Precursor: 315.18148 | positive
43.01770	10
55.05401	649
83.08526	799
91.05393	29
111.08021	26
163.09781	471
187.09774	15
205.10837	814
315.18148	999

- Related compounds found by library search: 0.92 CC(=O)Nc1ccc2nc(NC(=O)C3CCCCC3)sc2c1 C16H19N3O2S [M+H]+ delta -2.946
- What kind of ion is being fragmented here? [M+H]+
- What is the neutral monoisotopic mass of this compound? 314.1743
- Which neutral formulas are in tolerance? C17H22N4O2 (-0.2 ppm), C9H26N6O4S (+1.8 ppm), C10H22N10S (-2.4 ppm); 16 CHNOPSFCl formulas within 5 ppm
- What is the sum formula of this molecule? C17H22N4O2
- SMILES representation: Cc1cc(C)c(-c2noc(C)n2)c(NC(=O)C2CCCCC2)n1
- Name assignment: N-[4,6-DIMETHYL-3-(5-METHYL-1,2,4-OXADIAZOL-3-YL)PYRIDIN-2-YL]CYCLOHEXANECARBOXAMIDE
- MS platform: Orbitrap ID-X
- Energy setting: NCE 20/30/60 merged
